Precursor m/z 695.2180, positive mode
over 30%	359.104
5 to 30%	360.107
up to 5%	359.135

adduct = [2M+Na]+
formula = C16H20N2O4S
fragments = 359.104 C16H20N2NaO4S+
instrument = Bruker timsTOF Pro 2
collision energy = 40 eV
ccs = 252.4
